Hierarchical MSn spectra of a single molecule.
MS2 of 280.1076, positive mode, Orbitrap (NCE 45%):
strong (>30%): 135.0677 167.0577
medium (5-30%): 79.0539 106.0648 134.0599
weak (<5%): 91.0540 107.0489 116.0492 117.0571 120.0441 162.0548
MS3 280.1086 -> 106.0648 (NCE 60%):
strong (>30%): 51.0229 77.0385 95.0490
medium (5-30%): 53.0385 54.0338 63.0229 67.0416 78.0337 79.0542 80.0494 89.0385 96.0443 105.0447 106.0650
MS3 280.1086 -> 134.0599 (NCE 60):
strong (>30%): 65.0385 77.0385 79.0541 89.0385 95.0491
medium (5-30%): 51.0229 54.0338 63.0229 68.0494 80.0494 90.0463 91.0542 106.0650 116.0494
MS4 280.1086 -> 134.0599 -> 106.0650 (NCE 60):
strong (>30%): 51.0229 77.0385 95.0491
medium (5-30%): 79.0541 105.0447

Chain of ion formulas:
C16H14N3O2+ -(C9H6N2O2)-> C7H8N+
C16H14N3O2+ -(C8H6N2O)-> C8H8NO+ -(CO)-> C7H8N+
1. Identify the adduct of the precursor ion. [M+H]+
2. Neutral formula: C16H13N3O2
3. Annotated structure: O=c1cc(-c2nc(-c3ccccc3)no2)cc(C2CC2)[nH]1
